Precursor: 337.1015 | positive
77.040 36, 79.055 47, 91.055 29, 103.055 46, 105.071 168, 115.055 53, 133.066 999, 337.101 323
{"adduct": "[M+H]+", "neutral_mass": "336.0932", "formula": "C19H16N2O2S", "fragments": "133.066 C9H9O+; 115.055 C9H7+; 105.071 C8H9+", "groups": "amide, benzene ring, thiazole", "smiles": "O=C(Nc1nc(-c2ccccc2)cs1)C1OCCc2ccccc21", "instrument": "Bruker timsTOF Pro 2", "collision_energy": "stepped 20/40/60 eV", "ccs": "182.0"}
